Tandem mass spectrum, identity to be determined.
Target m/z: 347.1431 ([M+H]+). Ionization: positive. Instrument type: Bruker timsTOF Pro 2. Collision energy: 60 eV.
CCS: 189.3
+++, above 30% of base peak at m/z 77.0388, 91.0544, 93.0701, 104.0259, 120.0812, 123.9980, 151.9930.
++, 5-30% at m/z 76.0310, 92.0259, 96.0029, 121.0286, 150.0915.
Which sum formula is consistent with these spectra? C18H22N2O3S
SMILES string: COc1c(C)cnc(CN(C)C(=O)c2ccc(S(C)=O)cc2)c1C
Which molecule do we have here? 4-methanesulfinyl-N-[(4-methoxy-3,5-dimethylpyridin-2-yl)methyl]-N-methylbenzamide
